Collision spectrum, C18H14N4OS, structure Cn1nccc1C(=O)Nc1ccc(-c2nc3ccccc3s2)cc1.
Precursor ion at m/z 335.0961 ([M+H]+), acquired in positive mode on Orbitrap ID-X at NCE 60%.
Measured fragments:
msms = [(83.0601, 20.2, "C4H7N2+"), (109.0104, 21.5), (109.0393, 38.2, "C5H5N2O+"), (200.0526, 3.9), (225.0480, 13.0, "C13H9N2S+"), (226.0559, 4.8, "C13H10N2S+"), (228.0477, 25.2), (253.0429, 100.0, "C14H9N2OS+")]
